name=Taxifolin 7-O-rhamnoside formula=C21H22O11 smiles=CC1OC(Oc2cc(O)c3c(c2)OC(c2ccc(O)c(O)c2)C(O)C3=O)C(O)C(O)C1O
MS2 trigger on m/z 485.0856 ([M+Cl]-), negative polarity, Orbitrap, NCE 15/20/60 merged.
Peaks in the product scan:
57.0341;3
125.0239;57
149.0239;3
151.0032;23
153.0188;18
175.0396;6
177.0185;3
178.9981;10
181.0135;8
189.0543;3
217.0502;4
275.0553;5
285.0391;7
303.0497;100
325.0553;6
449.1068;81
